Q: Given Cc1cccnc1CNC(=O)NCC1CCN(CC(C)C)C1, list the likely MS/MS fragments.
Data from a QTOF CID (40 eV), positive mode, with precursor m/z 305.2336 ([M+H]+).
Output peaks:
ProductMz:
183.150, 127.087, 106.065, 149.072, 82.066, 123.092, 138.128, 84.080
RA:
100, 51, 39, 17, 12, 11, 6, 6
annotation:
C10H19N2O+, C6H11N2O+, C7H8N+, C8H9N2O+, C5H8N+, C7H11N2+, C9H16N+, C5H10N+
